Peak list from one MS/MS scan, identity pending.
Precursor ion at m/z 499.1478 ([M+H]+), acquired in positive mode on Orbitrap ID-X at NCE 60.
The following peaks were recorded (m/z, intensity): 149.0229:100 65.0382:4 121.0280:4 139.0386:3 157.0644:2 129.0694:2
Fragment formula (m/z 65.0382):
C5H5+
What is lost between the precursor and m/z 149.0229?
C20H18N2O4
Proposed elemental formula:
C28H22N2O7
Connectivity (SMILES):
c1(OC)cc(C=NNC(=O)COc2cccc3ccccc23)ccc1OC(=O)c1ccc2c(c1)OCO2
